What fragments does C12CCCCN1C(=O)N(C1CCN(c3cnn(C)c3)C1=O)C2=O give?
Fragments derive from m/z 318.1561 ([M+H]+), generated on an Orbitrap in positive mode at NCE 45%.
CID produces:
110.0712 100
164.0819 33
84.0806 31
136.0869 8
207.0878 8
128.0705 8
112.0756 6
318.1565 5
165.1023 4
95.0603 3
83.0602 3
42.0338 3
